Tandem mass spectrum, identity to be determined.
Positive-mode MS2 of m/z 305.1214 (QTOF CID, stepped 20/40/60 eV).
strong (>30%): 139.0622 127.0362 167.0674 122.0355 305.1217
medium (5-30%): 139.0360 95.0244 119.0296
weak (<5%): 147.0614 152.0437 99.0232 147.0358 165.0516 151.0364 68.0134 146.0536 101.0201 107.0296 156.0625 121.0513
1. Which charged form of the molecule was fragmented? [M+H]+
2. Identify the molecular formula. C15H14F2N4O
3. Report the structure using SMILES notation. Nc1ncncc1C(=O)NC1(c2ccc(F)cc2F)CCC1
